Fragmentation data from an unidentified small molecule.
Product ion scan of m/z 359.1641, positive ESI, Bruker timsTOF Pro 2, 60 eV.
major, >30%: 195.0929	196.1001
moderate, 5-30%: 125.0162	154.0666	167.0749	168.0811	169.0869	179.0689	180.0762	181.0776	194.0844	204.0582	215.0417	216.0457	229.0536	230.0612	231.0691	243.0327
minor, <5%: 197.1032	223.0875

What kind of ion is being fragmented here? [M+H]+. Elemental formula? C19H23ClN4O. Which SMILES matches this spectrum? Cc1ccc(-n2ncc(C(=O)N3CCC(CN)C3)c2C2CC2)cc1Cl.
